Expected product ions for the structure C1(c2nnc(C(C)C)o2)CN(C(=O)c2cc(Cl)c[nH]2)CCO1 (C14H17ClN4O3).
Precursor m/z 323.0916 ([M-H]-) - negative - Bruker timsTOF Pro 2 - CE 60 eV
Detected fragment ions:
large [30-100%]: 99.996 [C4H3ClN-] 124.990 [C5H2ClN2-]. medium [5-30%]: 98.988 103.029 [C6H3N2-] 111.057 [C5H7N2O-] 126.982 139.004 139.008 [C6H4ClN2-] 143.987. small [0-5%]: 68.014 [C3H2NO-] 81.044 [C4H5N2-] 108.021 127.990 [C5H3ClNO-] 140.026 169.017 [C7H6ClN2O-].
Ion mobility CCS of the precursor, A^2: 170.2
